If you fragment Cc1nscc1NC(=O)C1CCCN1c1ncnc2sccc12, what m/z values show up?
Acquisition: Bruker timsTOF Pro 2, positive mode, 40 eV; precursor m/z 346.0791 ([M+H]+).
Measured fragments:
# abundant [over 30%]
177.036,204.060
# less abundant [5 to 30%]
136.010,150.025,175.033,176.029,232.054,346.079
# low abundance [up to 5%]
115.033,163.033,164.029,222.071
